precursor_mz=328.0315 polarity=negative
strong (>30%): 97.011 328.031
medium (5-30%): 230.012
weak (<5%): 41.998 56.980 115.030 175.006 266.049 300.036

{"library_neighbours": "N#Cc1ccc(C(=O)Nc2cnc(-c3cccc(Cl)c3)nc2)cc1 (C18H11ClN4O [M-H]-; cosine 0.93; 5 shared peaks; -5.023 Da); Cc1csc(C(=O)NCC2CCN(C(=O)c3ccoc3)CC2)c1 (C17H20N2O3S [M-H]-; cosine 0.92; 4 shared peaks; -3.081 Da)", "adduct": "[M-H]-", "candidate_formulas": "C16H12ClN3OS (-0.6 ppm), C11H9F2N5O3S (-1.9 ppm), C11H15ClF2NO4P (-2.3 ppm), C18H13Cl2NO (+4.1 ppm); 41 CHNOPSFCl formulas within 5 ppm", "formula": "C16H12ClN3OS", "smiles": "Cc1ccc(C(=O)Nc2cnc(-c3cccc(Cl)c3)nc2)s1", "instrument": "Orbitrap ID-X", "collision_energy": "stepped or merged NCE 20/45/60"}
